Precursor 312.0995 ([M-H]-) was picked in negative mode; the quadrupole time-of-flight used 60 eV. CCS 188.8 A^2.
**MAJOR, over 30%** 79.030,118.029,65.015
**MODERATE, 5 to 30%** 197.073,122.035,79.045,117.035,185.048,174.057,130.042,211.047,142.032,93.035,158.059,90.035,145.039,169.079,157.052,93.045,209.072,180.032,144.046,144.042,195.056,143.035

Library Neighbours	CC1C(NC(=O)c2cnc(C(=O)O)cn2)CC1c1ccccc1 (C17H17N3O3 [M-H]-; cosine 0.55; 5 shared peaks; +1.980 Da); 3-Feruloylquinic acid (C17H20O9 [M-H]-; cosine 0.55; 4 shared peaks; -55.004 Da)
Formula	C16H15N3O4
Smiles	COc1ccc(C2(NC(=O)c3cnc(C(=O)O)cn3)CC2)cc1
